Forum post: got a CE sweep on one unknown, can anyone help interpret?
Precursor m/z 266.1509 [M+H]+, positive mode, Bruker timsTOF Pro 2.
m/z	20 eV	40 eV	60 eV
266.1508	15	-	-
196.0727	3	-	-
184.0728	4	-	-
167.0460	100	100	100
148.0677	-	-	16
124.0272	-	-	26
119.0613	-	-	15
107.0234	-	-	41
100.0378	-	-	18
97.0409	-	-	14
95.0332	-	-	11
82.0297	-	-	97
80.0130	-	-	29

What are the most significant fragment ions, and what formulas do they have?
167.0460 C7H7N2O3+, 124.0272 C5H4N2O2+, 107.0234 C5H3N2O+, 97.0409 C4H5N2O+, 82.0297 C4H4NO+, 80.0130 C4H2NO+
Proposed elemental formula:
C13H19N3O3
Connectivity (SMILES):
n1cnc(OC)c(C(=O)N2CCC2C(C)C)c1OC
